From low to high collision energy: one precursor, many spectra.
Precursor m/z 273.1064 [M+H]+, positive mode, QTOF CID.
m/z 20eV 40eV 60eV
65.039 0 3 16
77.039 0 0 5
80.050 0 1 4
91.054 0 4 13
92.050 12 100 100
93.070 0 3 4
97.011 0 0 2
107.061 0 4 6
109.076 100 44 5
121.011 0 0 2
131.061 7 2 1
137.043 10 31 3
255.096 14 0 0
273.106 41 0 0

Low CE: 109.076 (C6H9N2+) most intense. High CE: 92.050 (C6H6N+) most intense.
Annotated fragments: 255.096 C15H15N2S+, 137.043 C8H9S+, 109.076 C6H9N2+, 92.050 C6H6N+, 91.054 C7H7+. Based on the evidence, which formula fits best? C15H16N2OS. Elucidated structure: Cc1ccc(SCC(=O)NCc2ccccn2)cc1.
